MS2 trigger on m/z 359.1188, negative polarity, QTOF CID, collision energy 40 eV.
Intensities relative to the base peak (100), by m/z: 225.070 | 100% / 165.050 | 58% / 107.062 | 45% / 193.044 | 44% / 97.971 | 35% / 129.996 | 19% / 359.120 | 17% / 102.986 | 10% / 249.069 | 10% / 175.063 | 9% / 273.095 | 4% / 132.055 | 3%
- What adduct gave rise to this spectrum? [M-H]-
- Mass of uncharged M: 360.1256
- State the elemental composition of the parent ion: C17H19N4O3S-
- Can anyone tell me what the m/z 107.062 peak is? C6H7N2-
- Formula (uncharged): C17H20N4O3S
- RDB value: 10
- What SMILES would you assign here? COC(=O)c1sc(NC(=O)c2cc(C3CC3)[nH]n2)nc1C1CCCC1
- Name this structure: methyl 4-cyclopentyl-2-(5-cyclopropyl-1H-pyrazole-3-amido)-1,3-thiazole-5-carboxylate
